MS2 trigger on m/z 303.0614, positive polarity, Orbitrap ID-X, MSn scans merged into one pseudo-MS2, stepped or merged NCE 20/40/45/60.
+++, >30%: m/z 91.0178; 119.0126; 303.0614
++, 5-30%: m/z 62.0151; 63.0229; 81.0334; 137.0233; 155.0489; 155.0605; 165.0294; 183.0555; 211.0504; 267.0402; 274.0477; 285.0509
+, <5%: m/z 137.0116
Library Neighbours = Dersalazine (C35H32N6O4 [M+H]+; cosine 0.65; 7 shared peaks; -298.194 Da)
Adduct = [M+H]+
Neutral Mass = 302.0539
Formula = C14H10N2O6
Smiles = c1cc(O)c(C(=O)O)cc1N=Nc1ccc(O)c(C(=O)O)c1
Name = Olsalazine
